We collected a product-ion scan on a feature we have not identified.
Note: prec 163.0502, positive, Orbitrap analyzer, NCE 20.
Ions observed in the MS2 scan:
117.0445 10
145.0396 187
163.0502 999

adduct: [M+H]+
formula: C8H6N2O2
smiles: c12[nH]ncc1cccc2C(=O)O
name: 1H-Indazole-7-carboxylic acid
